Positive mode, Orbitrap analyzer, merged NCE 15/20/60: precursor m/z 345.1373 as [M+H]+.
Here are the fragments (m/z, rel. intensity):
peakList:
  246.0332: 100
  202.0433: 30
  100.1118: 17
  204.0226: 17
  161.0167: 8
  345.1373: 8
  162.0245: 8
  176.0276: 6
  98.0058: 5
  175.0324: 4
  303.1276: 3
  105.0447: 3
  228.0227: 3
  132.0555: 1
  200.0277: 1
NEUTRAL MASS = 344.1307
FRAGMENTS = 303.1276 C15H19N4OS+, 246.0332 C11H8N3O2S+, 204.0226 C9H6N3OS+, 202.0433 C10H8N3S+, 176.0276 C8H6N3S+, 162.0245 C8H6N2S+, 161.0167 C8H5N2S+, 100.1118 C6H14N+
NEUTRAL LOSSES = C2H2O (ketene) to 303.1276
FORMULA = C17H20N4O2S
SMILES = CC(=O)Nc1c(-c2ccccn2)nsc1C(=O)N1CCC(C)CC1
NAME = N-[5-(4-METHYLPIPERIDINE-1-CARBONYL)-3-(PYRIDIN-2-YL)-1,2-THIAZOL-4-YL]ACETAMIDE
